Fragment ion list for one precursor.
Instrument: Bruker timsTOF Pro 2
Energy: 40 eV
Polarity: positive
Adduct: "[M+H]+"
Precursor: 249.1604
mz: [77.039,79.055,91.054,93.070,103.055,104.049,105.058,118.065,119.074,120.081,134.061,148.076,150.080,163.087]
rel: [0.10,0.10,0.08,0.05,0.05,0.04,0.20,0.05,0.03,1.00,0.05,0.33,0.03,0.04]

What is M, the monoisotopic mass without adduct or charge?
248.1525
PRECURSOR_FORMULA:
C14H21N2O2+
Interpreted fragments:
148.076 C9H10NO+; 120.081 C8H10N+; 105.058 C7H7N+; 79.055 C6H7+; 77.039 C6H5+
What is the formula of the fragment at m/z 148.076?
C9H10NO+
If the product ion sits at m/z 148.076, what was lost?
C5H11NO
Do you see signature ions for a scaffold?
77.039 = phenyl
Determine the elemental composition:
C14H20N2O2
DBE:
6
Which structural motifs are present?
amide; aniline nitrogen; benzene ring
Structure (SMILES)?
CN(C)c1cccc(C(=O)NCC2CCCO2)c1
